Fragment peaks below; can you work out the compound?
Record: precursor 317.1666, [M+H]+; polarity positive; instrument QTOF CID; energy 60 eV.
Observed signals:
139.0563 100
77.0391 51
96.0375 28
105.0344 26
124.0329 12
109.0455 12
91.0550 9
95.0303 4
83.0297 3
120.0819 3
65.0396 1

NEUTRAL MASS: 316.1587
PRECURSOR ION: C18H22FN2O2+
FRAGMENTS: 139.0563 C8H8FO+; 124.0329 C7H5FO+; 109.0455 C7H6F+; 96.0375 C6H5F+; 77.0391 C6H5+
DIAGNOSTIC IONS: 109.0455 = fluorobenzyl; 77.0391 = phenyl
FORMULA: C18H21FN2O2
RDBE: 9
GROUPS: amide; methoxy; aniline nitrogen; benzene ring; aryl fluoride
SMILES: COc1ccc(CN(C)C(=O)c2cccc(N(C)C)c2)cc1F
